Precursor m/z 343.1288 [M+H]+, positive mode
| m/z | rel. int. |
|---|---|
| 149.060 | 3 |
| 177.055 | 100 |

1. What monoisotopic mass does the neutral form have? 342.1216
2. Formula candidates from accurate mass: C18H18N2O5 (-0.1 ppm), C10H20ClFN6O4 (-1.0 ppm), C9H20F2N8S2 (-1.5 ppm), C21H17F3O (-4.8 ppm); 38 CHNOPSFCl formulas within 5 ppm
3. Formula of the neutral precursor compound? C18H18N2O5
4. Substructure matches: carboxylic acid, amide, benzene ring
5. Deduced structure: O=C(NC(C(=O)O)c1ccc2c(c1)CCO2)c1noc2c1CCCC2
6. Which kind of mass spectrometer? Orbitrap ID-X
7. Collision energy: 20% (normalized)
